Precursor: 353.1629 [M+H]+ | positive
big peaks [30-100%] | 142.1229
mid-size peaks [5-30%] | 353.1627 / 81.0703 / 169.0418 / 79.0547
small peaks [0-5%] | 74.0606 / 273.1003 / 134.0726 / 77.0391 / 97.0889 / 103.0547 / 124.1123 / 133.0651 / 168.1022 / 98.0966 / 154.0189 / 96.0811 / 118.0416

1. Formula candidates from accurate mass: C18H25ClN2O3 (+0.7 ppm), C19H20F4N2 (-1.8 ppm), C24H20N2O (-5.5 ppm), C11H19F3N8O2 (-7.6 ppm); 57 CHNOPSFCl formulas within 10 ppm
2. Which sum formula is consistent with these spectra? C18H25ClN2O3
3. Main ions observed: 169.0418 C9H10ClO+; 142.1229 C8H16NO+; 81.0703 C6H9+; 79.0547 C6H7+; 74.0606 C3H8NO+
4. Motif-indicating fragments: 77.0391 = phenyl
5. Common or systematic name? N-[2-(2-chloro-4-methoxyphenyl)ethyl]-6-oxa-9-azaspiro[4.5]decane-9-carboxamide
6. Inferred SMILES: COc1ccc(CCNC(=O)N2CCOC3(CCCC3)C2)c(Cl)c1
7. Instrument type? Bruker timsTOF Pro 2
8. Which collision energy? 20/40/60 eV combined
9. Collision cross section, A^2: 180.0
